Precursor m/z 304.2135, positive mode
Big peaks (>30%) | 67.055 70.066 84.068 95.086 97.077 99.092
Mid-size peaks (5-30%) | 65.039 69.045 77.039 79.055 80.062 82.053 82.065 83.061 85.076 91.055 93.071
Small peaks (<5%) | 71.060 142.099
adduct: [M+H]+
neutral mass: 303.2059
candidate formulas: C16H25N5O (+1.0 ppm), C11H25F4N5 (+5.3 ppm), C15H29NO5 (+5.4 ppm); 8 CHNOPSFCl formulas within 10 ppm
formula: C16H25N5O
fragments: 99.092 C5H11N2+, 97.077 C5H9N2+, 95.086 C7H11+, 84.068 C4H8N2+, 67.055 C5H7+
smiles: c1cnc(C2CN(C(=O)NC(C3CC3)C3CC3)CCN2C)[nH]1
instrument: Bruker timsTOF Pro 2
collision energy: 60 eV
ccs: 173.4
